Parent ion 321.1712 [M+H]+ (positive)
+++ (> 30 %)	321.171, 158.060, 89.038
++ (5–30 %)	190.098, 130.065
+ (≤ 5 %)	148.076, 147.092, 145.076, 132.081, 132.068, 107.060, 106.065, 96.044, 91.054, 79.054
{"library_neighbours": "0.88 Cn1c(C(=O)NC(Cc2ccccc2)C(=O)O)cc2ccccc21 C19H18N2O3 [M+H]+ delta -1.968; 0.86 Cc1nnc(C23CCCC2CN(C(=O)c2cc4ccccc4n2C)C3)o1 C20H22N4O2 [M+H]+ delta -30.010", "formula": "C19H20N4O", "fragments": "190.098 C10H12N3O+; 158.060 C10H8NO+; 147.092 C9H11N2+; 130.065 C9H8N+", "smiles": "c1ccc2c(c1)cc(C(=O)NC1CCN(c3ccccn3)C1)n2C", "instrument": "Orbitrap ID-X", "collision_energy": "merged NCE 20/30/60"}
